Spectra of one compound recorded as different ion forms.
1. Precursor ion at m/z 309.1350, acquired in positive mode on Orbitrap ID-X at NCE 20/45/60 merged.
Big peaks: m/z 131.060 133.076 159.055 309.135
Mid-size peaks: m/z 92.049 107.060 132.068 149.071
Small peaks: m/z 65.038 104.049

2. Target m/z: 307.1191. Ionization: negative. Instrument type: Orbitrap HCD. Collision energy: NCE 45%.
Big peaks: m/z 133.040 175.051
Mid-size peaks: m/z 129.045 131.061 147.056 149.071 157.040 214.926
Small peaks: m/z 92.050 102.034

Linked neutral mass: 308.1277 from 309.1350 as [M+H]+; 308.1264 from 307.1191 as [M-H]-
Molecular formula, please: C17H16N4O2. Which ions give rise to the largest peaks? from the [M-H]- precursor, 175.051 C9H7N2O2-, 149.071 C8H9N2O-, 147.056 C8H7N2O-, 133.040 C7H5N2O-, 131.061 C8H7N2-. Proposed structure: CC(=O)Nc1ccc(NC(=O)c2cccc3ncn(C)c23)cc1.
